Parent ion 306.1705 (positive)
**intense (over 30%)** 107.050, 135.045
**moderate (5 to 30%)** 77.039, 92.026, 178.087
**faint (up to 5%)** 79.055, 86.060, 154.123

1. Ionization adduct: [M+H]+
2. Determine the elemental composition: C17H23NO4
3. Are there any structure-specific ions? 135.045 = methylenedioxybenzyl or methoxybenzoyl; 77.039 = phenyl
4. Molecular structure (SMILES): c1c(OC)cccc1C(=O)N1CCOCC1C1CCCC1O
5. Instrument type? Bruker timsTOF Pro 2
6. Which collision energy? 40 eV
7. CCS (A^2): 170.7
